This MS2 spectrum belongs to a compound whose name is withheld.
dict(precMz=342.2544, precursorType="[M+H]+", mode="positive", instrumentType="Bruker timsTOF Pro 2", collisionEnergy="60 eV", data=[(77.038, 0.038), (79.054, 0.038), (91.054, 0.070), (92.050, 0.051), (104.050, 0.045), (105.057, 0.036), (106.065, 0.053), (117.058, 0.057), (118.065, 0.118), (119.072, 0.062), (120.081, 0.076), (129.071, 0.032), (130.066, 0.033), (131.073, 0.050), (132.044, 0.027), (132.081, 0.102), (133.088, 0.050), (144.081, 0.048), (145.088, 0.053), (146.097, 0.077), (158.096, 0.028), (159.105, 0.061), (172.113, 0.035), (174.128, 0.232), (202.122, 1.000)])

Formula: C21H31N3O
Smiles: O=C(c1ccc(N2CCCCCC2)cc1)N(C1CCNCC1)C1CC1
